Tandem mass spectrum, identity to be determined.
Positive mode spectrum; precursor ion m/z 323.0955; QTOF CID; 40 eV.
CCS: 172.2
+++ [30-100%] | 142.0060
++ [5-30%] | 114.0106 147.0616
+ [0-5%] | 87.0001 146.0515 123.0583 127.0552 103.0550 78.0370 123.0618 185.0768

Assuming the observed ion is [M+H]+, M is 323.0955 - 1.0073 = 322.0882 Da.
Elemental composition C16H16ClFN2O2 (-0.7 ppm, RDBE 9), picked from 74 formulas within 10 ppm.
Annotated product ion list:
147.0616 C10H8F+, loss of C6H9ClN2O2
114.0106 C5H5ClN+, loss of C11H12FNO2
Fragments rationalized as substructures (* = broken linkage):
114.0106 *c1cc(Cl)cn1C
ID: Cn1cc(Cl)cc1C(=O)N1CC(O)CC1c1ccc(F)cc1  FORMULA: C16H16ClFN2O2
